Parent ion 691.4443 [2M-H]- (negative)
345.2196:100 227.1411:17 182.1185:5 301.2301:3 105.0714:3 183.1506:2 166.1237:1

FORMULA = C20H30N2O3
SMILES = Cc1ccccc1CCNC(=O)C(C)N1CCCC(CCC(=O)O)C1
INSTRUMENT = Bruker timsTOF Pro 2
COLLISION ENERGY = 60 eV
CCS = 264.1
